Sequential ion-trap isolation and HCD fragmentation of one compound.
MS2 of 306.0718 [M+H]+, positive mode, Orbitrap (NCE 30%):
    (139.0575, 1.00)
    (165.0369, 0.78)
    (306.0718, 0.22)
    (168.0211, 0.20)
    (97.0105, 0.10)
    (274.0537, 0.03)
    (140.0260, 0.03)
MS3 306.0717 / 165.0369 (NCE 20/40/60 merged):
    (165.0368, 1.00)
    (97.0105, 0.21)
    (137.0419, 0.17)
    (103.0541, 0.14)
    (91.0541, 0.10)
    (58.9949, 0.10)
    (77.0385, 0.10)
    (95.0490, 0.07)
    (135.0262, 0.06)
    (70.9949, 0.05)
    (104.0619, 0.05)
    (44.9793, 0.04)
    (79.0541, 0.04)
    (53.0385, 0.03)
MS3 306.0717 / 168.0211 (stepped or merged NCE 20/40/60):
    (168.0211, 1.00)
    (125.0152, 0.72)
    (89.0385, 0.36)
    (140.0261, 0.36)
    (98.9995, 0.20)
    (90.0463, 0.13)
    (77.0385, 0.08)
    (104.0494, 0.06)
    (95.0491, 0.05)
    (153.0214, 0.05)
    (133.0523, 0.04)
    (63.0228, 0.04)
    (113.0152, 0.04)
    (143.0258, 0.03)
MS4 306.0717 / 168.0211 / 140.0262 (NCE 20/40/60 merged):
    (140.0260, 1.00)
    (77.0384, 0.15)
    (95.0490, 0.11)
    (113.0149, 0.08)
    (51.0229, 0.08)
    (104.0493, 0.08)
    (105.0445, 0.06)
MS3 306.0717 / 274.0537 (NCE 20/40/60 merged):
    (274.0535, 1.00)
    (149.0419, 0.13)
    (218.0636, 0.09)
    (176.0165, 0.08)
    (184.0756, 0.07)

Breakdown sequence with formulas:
C16H17ClNOS+, minus C7H8ClN gives C9H9OS+
C16H17ClNOS+, minus C8H10S gives C8H7ClNO+, minus CO gives C7H7ClN+
Formula: C16H16ClNOS
Smiles: Cc1ccc(Cl)cc1NC(=O)c1csc2c1CCCC2
Name: N-(5-chloro-2-methylphenyl)-4,5,6,7-tetrahydro-1-benzothiophene-3-carboxamide
